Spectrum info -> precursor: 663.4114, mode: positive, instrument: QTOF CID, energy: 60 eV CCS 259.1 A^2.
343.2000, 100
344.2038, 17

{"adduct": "[2M+Na]+", "formula": "C18H28N2O3", "rdbe": "6"}
